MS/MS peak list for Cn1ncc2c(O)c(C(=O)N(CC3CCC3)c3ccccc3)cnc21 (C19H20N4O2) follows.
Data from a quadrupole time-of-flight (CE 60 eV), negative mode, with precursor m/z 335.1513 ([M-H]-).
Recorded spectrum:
77.0389 76 C6H5-
92.0499 743 C6H6N-
93.0342 333 C6H5O-
118.0412 215 C6H4N3-
118.0668 999 C8H8N-
119.0267 86 C6H3N2O-
119.0488 89
128.0513 249 C9H6N-
130.0666 213 C9H8N-
131.0129 284
132.0818 225 C9H10N-
133.0286 462
146.0358 745 C7H4N3O-
147.0435 809
148.0511 396 C7H6N3O-
158.0974 441 C11H12N-
160.1123 492 C11H14N-
220.0528 174
237.0787 157 C13H9N4O-
265.0719 178 C14H9N4O2-
CCS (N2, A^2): 182.5
